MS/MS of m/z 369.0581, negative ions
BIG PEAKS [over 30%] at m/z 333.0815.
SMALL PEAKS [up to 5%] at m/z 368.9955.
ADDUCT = [M+Cl]-
CANDIDATE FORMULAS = C18H14N4OS (-0.4 ppm), C9H23ClN4O3S2 (-3.9 ppm), C11H11FN10S (+4.2 ppm); 43 CHNOPSFCl formulas within 5 ppm
FORMULA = C18H14N4OS
PRECURSOR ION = C18H14ClN4OS-
SMILES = Cn1nccc1C(=O)Nc1ccc(-c2nc3ccccc3s2)cc1
INSTRUMENT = Orbitrap ID-X
COLLISION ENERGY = 15% (normalized)
